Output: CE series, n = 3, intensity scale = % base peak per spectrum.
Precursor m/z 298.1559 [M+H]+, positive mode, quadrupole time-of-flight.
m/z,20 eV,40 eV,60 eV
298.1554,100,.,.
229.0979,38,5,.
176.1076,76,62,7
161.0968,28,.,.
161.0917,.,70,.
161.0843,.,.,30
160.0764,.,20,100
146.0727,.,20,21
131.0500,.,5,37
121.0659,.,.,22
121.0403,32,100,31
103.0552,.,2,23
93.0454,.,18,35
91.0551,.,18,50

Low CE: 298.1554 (C17H20N3O2+) most intense. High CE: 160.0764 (C10H10NO+) most intense.
Q: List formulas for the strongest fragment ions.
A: 176.1076 C11H14NO+; 161.0968 C11H13O+; 161.0843 C10H11NO+; 160.0764 C10H10NO+; 146.0727 C8H8N3+; 131.0500 C9H7O+; 121.0659 C8H9O+; 121.0403 C6H5N2O+
Q: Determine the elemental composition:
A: C17H19N3O2
Q: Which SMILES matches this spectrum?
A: COc1ccccc1C1CCCN1C(=O)c1cncnc1C
